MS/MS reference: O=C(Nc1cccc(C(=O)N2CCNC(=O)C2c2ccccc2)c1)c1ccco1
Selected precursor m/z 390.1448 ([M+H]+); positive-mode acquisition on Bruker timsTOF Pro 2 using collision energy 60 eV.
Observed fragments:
(95.0133, 100)
(214.0511, 78)
(186.0559, 77)
(130.0662, 71)
(158.0612, 60)
(213.0666, 17)
(131.0501, 16)
(115.0550, 15)
(257.0929, 13)
(145.0403, 11)
(103.0550, 10)
(140.0503, 9)
(168.0453, 9)
(185.0485, 9)
(143.0501, 9)
(105.0706, 7)
(93.0343, 6)
(146.0241, 4)
(117.0454, 4)
(94.0293, 3)
CCS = 190.3
